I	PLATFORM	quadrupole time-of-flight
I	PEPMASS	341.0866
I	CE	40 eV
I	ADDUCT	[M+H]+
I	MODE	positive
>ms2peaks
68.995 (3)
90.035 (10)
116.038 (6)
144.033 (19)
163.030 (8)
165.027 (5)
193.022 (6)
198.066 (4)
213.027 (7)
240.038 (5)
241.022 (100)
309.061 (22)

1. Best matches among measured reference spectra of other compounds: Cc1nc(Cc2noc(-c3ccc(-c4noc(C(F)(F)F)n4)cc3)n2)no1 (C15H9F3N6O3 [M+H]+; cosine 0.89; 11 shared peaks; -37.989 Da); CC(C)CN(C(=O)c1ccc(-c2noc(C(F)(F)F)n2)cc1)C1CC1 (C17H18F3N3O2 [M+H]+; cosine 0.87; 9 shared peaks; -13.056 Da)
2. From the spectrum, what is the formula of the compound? C14H11F3N4O3
3. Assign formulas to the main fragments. 309.061 C13H8F3N4O2+, 213.027 C9H4F3N2O+, 68.995 CF3+
4. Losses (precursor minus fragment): CH4O (methanol) to 309.061
5. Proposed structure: COC(C)c1noc(-c2ccc(-c3noc(C(F)(F)F)n3)cc2)n1
6. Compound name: 3-(1-methoxyethyl)-5-{4-[5-(trifluoromethyl)-1,2,4-oxadiazol-3-yl]phenyl}-1,2,4-oxadiazole
